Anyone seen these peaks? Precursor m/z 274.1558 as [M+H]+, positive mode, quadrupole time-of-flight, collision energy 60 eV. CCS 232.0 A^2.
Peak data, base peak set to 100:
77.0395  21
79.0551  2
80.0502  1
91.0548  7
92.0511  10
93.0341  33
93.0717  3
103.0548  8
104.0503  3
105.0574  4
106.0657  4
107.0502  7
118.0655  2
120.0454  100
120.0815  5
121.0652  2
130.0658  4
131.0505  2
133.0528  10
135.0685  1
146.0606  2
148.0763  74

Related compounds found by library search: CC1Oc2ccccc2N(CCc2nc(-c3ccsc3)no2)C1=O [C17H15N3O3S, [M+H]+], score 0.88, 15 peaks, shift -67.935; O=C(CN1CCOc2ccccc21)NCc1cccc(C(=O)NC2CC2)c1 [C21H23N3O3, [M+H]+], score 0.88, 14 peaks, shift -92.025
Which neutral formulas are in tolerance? C15H19N3O2 (+2.9 ppm), C14H24ClNO2 (-3.8 ppm), C12H23N3O2S (-9.4 ppm); 13 CHNOPSFCl formulas within 10 ppm
Composition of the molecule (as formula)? C15H19N3O2
Notes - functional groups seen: aniline nitrogen; benzene ring
Write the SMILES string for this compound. CC(C)(C)c1nnc(CN2CCOc3ccccc32)o1
